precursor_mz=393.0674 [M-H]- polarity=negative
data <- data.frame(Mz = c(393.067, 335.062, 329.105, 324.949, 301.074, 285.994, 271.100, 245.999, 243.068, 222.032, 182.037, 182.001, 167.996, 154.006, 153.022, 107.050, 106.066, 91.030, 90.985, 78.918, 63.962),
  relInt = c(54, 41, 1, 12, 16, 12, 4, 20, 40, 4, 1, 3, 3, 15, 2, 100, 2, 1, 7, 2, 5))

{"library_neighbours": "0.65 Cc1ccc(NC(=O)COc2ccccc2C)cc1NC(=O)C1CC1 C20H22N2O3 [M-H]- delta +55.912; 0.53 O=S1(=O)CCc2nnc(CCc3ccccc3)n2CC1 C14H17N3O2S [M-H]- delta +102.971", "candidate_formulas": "C20H10N8S (-0.6 ppm), C18H19ClN2O4S (-1.9 ppm), C10H18Cl2F2N6O4 (+3.1 ppm); 106 CHNOPSFCl formulas within 5 ppm", "formula": "C18H19ClN2O4S", "fragments": "335.062 C16H16ClN2O2S-, 301.074 C16H14ClN2O2-, 243.068 C14H12ClN2-, 154.006 C7H5ClNO-, 107.050 C7H7O-", "smiles": "Cc1cccc(OCC(=O)Nc2ccc(Cl)c(N3CCCS3(=O)=O)c2)c1", "instrument": "Orbitrap ID-X", "collision_energy": "merged NCE 20/30/60"}
